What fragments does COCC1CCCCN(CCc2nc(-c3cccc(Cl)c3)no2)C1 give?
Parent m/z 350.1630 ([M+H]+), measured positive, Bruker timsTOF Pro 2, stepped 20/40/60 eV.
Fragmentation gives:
│ m/z │ интенсивность │ отнесение │
│ 79.055 │ 6 │ C6H7+ │
│ 81.070 │ 6 │ C6H9+ │
│ 111.081 │ 5 │ C7H11O+ │
│ 124.113 │ 8 │ C8H14N+ │
│ 156.140 │ 100 │ C9H18NO+ │
│ 350.163 │ 14 │ C18H25ClN3O2+ │
Collision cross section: 179.3
